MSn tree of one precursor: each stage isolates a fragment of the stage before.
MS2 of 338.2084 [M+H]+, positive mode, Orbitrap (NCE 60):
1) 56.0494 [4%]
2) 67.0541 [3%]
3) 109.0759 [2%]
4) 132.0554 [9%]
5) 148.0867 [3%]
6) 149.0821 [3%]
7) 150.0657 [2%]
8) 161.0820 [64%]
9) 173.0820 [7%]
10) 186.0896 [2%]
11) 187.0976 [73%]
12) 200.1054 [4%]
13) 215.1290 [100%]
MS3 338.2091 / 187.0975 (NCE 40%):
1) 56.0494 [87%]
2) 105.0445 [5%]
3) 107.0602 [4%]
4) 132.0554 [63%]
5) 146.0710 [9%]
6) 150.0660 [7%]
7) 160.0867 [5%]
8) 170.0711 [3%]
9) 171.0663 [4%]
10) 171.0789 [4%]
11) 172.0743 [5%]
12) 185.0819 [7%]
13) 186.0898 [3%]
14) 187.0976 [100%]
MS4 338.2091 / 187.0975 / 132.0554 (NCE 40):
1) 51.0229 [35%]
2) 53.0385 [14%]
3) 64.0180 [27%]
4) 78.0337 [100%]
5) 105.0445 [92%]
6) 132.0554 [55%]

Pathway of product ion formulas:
C18H24N7+, minus C8H13N3 gives C10H11N4+, minus C3H5N gives C7H6N3+
Chemical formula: C18H23N7
Q: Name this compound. N,5-dimethyl-N-(1-{7-methyl-7H-pyrrolo[2,3-d]pyrimidin-4-yl}piperidin-3-yl)pyrimidin-2-amine
Can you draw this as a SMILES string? Cc1cnc(N(C)C2CCCN(c3ncnc4c3ccn4C)C2)nc1
